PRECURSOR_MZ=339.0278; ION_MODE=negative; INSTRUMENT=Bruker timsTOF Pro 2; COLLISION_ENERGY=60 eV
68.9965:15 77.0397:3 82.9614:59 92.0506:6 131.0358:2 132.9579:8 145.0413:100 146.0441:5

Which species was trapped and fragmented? [M-H]-. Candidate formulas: C9H5F5N6O3 (+2.2 ppm), C11H11F3N2O5S (+2.9 ppm), C13H9F5O5 (-5.7 ppm), C22H12S2 (-8.7 ppm); 138 CHNOPSFCl formulas within 10 ppm. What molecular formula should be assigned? C11H11F3N2O5S. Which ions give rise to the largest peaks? 132.9579 CF3O2S-; 92.0506 C6H6N-; 68.9965 CF3-. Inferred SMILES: COC(=O)CNC(=O)c1ccccc1NS(=O)(=O)C(F)(F)F.
